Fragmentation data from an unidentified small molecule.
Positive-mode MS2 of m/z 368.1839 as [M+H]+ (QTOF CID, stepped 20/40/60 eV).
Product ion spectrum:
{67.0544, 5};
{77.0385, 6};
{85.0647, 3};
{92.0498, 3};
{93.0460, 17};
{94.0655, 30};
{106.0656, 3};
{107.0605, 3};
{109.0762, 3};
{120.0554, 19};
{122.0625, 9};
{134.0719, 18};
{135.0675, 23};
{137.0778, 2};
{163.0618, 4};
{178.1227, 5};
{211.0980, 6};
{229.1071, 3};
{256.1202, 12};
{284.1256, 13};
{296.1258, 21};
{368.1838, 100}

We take [M+H]+, so the intact neutral weighs 368.1839 - 1.0073 = 367.1766 Da.
Filtering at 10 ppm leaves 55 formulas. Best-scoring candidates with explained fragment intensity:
C16H26N5O3P -1.9 ppm, 85%
C17H26ClN5O2 -2.4 ppm, 79%
C18H21N7O2 +2.6 ppm, 88%
C18H29N3OS2 +3.9 ppm, 84%
C17H25N3O6 +6.2 ppm, 84%
The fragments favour C18H21N7O2 (+2.6 ppm; RDBE 12).
Proposed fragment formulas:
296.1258 C14H14N7O+, loss of C4H8O
284.1256 C13H14N7O+, loss of C5H8O
256.1202 C13H14N5O+, loss of C5H8N2O
135.0675 C6H7N4+, loss of C12H15N3O2
134.0719 C7H8N3+, loss of C11H14N4O2
120.0554 C6H6N3+, loss of C12H16N4O2
93.0460 C5H5N2+, loss of C13H17N5O2
Compound: Cc1ccnc(-c2noc(C3CCc4nnn(C5CCOCC5)c4C3)n2)n1; Formula: C18H21N7O2
